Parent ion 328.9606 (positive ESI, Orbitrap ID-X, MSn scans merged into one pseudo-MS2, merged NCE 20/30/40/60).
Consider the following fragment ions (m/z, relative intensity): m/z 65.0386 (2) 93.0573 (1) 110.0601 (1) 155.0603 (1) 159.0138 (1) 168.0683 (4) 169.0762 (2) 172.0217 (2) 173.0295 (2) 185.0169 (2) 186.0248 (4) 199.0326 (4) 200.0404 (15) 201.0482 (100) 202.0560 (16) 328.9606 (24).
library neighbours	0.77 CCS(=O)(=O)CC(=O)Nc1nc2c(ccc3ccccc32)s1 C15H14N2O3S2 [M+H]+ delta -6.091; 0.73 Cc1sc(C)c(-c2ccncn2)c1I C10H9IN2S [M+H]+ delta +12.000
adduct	[M+H]+
formula	C11H9IN2S
precursor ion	C11H10IN2S+
smiles	Cc1ccc(Sc2ncccc2I)nc1
